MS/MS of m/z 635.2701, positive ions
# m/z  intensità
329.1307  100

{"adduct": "[2M+Na]+", "neutral_mass": "306.1402", "formula": "C16H22N2O2S", "instrument": "Bruker timsTOF Pro 2", "collision_energy": "20/40/60 eV combined", "ccs": "235.2"}
